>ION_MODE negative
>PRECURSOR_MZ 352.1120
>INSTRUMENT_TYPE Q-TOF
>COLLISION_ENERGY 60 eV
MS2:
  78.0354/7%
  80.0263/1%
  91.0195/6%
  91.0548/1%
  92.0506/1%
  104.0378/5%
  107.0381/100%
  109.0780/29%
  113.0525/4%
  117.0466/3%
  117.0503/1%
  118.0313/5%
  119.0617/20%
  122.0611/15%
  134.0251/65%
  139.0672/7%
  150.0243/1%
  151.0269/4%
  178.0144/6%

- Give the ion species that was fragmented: [M-H]-
- Write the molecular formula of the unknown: C16H17F2N3O4
- Identity: 4-{2-[1-(difluoromethyl)-3,5-dimethyl-1H-pyrazol-4-yl]acetamido}-2-methoxybenzoic acid
- Structure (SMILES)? COc1cc(NC(=O)Cc2c(C)nn(C(F)F)c2C)ccc1C(=O)O
